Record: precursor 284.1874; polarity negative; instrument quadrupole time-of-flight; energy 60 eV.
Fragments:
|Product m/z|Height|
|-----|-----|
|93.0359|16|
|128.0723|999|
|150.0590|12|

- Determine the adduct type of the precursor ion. [M-H]-
- Formula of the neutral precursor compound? C15H27NO4
- Identify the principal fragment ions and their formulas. 128.0723 C6H10NO2-
- SMILES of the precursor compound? CCCC(O)(CCC)CC(=O)N1CCCCC1C(=O)O
